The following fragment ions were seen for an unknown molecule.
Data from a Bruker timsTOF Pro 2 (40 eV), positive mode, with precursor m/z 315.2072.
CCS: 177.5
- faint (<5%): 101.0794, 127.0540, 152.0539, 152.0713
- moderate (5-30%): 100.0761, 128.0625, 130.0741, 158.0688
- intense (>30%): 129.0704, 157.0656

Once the [M+H]+ adduct is accounted for, M = 315.2072 - 1.0073 = 314.1999 Da.
Entry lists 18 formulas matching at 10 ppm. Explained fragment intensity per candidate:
C10H28FN6O2P +1.2 ppm, 63%
C19H26N2O2 +1.6 ppm, 90%
C9H24F2N8O2 +2.8 ppm, 87%
Best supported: C19H26N2O2, mass error +1.6 ppm, RDBE 8.
Given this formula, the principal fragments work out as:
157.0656 C11H9O+, loss of C8H18N2O
129.0704 C10H9+, loss of C9H18N2O2
128.0625 C10H8+, loss of C9H19N2O2
100.0761 C5H10NO+, loss of C14H17NO
Final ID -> CC(C)Oc1ccc2ccccc2c1CNC(=O)N(C)C(C)C | C19H26N2O2
